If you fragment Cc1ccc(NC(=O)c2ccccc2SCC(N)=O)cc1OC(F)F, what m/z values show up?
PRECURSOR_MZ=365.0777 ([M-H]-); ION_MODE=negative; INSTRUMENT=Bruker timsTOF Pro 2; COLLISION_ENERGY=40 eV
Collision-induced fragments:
High (over 30%): 149.0072 [C8H5OS-]
Mid (5 to 30%): 172.0585 [C8H8F2NO-] 192.0127 [C9H6NO2S-]
Low (up to 5%): 155.1167 104.0502 [C7H6N-] 124.0586 121.0111 291.0976
CCS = 184.3
